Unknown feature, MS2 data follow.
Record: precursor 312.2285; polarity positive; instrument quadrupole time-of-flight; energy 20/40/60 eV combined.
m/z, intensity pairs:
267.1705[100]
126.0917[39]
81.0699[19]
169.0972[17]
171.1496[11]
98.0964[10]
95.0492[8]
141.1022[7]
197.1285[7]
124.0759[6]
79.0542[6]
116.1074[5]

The [M+H]+ assignment implies a neutral mass of 312.2285 - 1.0073 = 311.2212 Da.
With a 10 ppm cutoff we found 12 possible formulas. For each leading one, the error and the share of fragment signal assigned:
C16H29N3O3 +1.1 ppm, 100%
C9H29N9OS -1.1 ppm, 64%
C11H30ClN7O +3.8 ppm, 55%
C9H26FN9O2 +6.0 ppm, 57%
C12H25N9O +9.7 ppm, 57%
We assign C16H29N3O3, which fits the MS/MS peaks best (+1.1 ppm; RDBE = 4).
My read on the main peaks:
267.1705 C14H23N2O3+, loss of dimethylamine or ethylamine (C2H7N)
171.1496 C9H19N2O+, loss of C7H11NO2
169.0972 C8H13N2O2+, loss of C8H17NO
126.0917 C7H12NO+, loss of C9H18N2O2
98.0964 C6H12N+, loss of C10H18N2O3
95.0492 C6H7O+, loss of C10H23N3O2
81.0699 C6H9+, loss of C10H21N3O3
Annotated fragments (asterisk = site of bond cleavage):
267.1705 *C(=O)C1(CNC(=O)NC2(CO)CCCC2)CCCC1
171.1496 *NCC1(C(=O)N(C)C)CCCC1
169.0972 *CNC(=O)NC1(CO)CCCC1
95.0492 *C(=O)C1(*)CCCC1
Assigned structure CN(C)C(=O)C1(CNC(=O)NC2(CO)CCCC2)CCCC1; molecular formula C16H29N3O3.
